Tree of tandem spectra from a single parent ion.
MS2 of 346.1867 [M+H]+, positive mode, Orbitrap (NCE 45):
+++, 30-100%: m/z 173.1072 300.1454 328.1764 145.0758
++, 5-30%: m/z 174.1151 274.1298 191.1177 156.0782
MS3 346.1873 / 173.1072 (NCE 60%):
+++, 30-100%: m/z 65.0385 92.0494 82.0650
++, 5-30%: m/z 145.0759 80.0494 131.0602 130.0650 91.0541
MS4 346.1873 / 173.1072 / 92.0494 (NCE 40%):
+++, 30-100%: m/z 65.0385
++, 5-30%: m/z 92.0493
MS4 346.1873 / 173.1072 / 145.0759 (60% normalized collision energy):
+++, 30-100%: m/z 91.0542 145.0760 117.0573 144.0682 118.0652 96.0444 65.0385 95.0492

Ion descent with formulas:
C17H24N5O3+, minus C6H11N3O3 gives C11H13N2+, minus C5H7N gives C6H6N+
C17H24N5O3+, minus C6H11N3O3 gives C11H13N2+, minus C2H4 gives C9H9N2+
1. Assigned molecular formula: C17H23N5O3
2. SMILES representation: c1(OC)cc(OC)nc(NCc2ccnc(N3CCCC(O)C3)c2)n1
